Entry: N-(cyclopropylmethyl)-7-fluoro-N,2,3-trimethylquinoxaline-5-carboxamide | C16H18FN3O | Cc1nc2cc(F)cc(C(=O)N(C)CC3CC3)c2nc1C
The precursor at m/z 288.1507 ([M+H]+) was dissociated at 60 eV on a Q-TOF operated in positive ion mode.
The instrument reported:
Peak: 175.0674 / 99; Peak: 174.0595 / 30; Peak: 173.0518 / 15; Peak: 160.0440 / 100; Peak: 155.0611 / 25; Peak: 148.0565 / 63; Peak: 147.0415 / 13; Peak: 136.0458 / 8; Peak: 135.0484 / 10; Peak: 135.0362 / 35;
Peak: 134.0407 / 32; Peak: 133.0329 / 9; Peak: 128.0503 / 35; Peak: 121.0456 / 26; Peak: 108.0251 / 33; Peak: 107.0299 / 33; Peak: 101.0393 / 36; Peak: 95.0253 / 26; Peak: 93.0140 / 11; Peak: 81.0138 / 15
